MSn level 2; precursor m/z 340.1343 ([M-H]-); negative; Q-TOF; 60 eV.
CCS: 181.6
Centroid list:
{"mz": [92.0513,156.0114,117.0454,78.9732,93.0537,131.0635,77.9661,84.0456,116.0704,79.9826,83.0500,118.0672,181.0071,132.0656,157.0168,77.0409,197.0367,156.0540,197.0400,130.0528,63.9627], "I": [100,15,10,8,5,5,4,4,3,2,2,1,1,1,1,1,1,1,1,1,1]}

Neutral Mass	341.1409
Precursor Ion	C15H22N3O4S-
Fragments	156.0114 C6H6NO2S-; 117.0454 C7H5N2-; 92.0513 C6H6N-
Formula	C15H23N3O4S
Rdbe	6
Groups	amide; methoxy; aniline nitrogen; sulfonamide; benzene ring; piperazine
Smiles	CCC(OC)C(=O)N1CCN(c2ccccc2S(N)(=O)=O)CC1
